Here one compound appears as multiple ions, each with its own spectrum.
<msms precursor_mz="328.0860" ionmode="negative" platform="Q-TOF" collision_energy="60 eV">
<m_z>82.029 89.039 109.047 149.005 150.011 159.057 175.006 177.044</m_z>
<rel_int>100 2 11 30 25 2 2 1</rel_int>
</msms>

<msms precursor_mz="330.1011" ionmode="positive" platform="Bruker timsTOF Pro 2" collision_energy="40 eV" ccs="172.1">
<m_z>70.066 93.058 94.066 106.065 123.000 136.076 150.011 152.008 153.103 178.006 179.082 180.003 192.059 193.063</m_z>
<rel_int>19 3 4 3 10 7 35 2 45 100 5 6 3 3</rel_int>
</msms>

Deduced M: 329.0933 from 328.0860 as [M-H]-; 329.0938 from 330.1011 as [M+H]+.
{"formula": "C17H16ClN3O2", "fragments": "from the [M+H]+ precursor, 178.006 C9H5ClNO+; 153.103 C8H13N2O+; 150.011 C8H5ClN+; 136.076 C8H10NO+; 70.066 C4H8N+", "smiles": "Cc1cc(C2CCCN2C(=O)c2[nH]c3ccccc3c2Cl)no1"}
